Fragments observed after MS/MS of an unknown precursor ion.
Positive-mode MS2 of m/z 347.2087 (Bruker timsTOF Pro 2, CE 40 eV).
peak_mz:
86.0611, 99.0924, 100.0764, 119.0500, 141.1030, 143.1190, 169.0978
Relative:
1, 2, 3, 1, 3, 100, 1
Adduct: [M+H]+
Formula: C18H26N4O3
Smiles: CCNC(=O)c1cccc(CNC(=O)N2CCN3CCOCC3C2)c1
Name: N-{[3-(ethylcarbamoyl)phenyl]methyl}-octahydropyrazino[2,1-c][1,4]oxazine-8-carboxamide
